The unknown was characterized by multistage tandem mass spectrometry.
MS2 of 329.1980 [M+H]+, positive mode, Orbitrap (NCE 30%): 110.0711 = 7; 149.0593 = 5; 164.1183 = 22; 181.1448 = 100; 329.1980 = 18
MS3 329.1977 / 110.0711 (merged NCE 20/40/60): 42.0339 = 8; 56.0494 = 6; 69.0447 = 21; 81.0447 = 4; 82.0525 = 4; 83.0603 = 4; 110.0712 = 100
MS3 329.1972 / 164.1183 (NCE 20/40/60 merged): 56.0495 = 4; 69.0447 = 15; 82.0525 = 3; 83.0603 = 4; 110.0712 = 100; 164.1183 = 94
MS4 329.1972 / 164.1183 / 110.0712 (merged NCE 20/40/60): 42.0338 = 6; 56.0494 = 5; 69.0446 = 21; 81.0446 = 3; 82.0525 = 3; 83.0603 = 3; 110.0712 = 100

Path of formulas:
C18H25N4O2+, minus C13H17NO2 gives C5H8N3+
C18H25N4O2+, minus C9H11NO2 gives C9H14N3+, minus C4H6 gives C5H8N3+
Q: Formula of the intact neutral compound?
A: C18H24N4O2
Q: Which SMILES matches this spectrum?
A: CCc1ccc(O)c(C(=O)NC2CCN(c3nccn3C)CC2)c1
